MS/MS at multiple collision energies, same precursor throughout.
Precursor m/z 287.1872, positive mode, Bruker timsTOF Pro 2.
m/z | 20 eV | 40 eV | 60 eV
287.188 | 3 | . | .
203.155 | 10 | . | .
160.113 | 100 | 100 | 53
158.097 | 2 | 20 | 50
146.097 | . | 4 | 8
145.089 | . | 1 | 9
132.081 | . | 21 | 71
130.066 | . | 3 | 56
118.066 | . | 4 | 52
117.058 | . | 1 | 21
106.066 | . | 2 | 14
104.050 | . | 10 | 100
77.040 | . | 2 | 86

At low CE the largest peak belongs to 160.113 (C11H14N+); by high CE, 104.050 (C7H6N+) is largest.
{"adduct": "[M+H]+", "formula": "C16H22N4O", "smiles": "Cc1nnc(CN(C)C2CCCN(c3ccccc3)C2)o1"}
